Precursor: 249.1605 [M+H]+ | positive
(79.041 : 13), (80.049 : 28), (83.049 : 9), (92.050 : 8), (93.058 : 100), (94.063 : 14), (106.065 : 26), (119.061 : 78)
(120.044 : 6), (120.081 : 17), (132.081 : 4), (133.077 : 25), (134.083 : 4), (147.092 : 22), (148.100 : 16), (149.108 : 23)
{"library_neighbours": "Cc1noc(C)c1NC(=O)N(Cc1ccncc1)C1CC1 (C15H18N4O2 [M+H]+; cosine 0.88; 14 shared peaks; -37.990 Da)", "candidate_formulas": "C11H21FN2O3 (-1.6 ppm), C14H20N2O2 (+3.0 ppm), C9H21ClN6 (+6.5 ppm); 7 CHNOPSFCl formulas within 10 ppm", "formula": "C14H20N2O2", "fragments": "119.061 C7H7N2+; 93.058 C6H7N+; 80.049 C5H6N+", "smiles": "CC(C)(O)CC(=O)N(Cc1ccncc1)C1CC1", "instrument": "Bruker timsTOF Pro 2", "collision_energy": "40 eV", "ccs": "159.7"}
